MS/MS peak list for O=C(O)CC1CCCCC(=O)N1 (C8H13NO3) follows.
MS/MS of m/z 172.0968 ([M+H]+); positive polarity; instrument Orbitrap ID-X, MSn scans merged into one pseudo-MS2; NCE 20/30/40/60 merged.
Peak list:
41.0385|6% C3H5+
44.0130|9% CH2NO+
55.0177|3% C3H3O+
55.0541|7% C4H7+
56.0494|8% C3H6N+
65.0384|3% C5H5+
67.0540|38% C5H7+
69.0698|26% C5H9+
70.0649|9% C4H8N+
79.0540|7% C6H7+
81.0697|8% C6H9+
84.0807|19% C5H10N+
94.0651|3% C6H8N+
95.0490|4% C6H7O+
109.0648|12% C7H9O+
112.0757|100% C6H10NO+
126.0913|4% C7H12NO+
137.0597|9% C8H9O2+
154.0861|47% C8H12NO2+
172.0968|68% C8H14NO3+
